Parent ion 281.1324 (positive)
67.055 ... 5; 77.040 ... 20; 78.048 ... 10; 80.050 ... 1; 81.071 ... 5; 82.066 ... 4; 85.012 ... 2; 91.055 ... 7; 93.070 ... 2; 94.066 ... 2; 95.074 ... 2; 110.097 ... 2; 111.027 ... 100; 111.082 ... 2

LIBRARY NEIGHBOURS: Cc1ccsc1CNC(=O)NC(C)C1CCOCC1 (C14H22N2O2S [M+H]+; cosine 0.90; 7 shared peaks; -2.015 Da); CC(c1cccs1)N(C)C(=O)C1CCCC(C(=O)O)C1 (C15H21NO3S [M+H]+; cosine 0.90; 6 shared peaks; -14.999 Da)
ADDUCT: [M+H]+
NEUTRAL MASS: 280.1245
CANDIDATE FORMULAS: C14H20N2O2S (+2.1 ppm), C9H15F3N6O (-2.9 ppm), C11H18F2N2O4 (+5.9 ppm), C16H21ClO2 (+7.6 ppm), C7H17FN8OS (+7.6 ppm); 23 CHNOPSFCl formulas within 10 ppm
FORMULA: C14H20N2O2S
FRAGMENTS: 111.027 C6H7S+; 91.055 C7H7+; 77.040 C6H5+
NAME: 1-[(4-methylthiophen-2-yl)methyl]-3-{6-oxaspiro[2.5]octan-1-yl}urea
SMILES: Cc1csc(CNC(=O)NC2CC23CCOCC3)c1
INSTRUMENT: Bruker timsTOF Pro 2
COLLISION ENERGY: 60 eV
CCS: 162.2
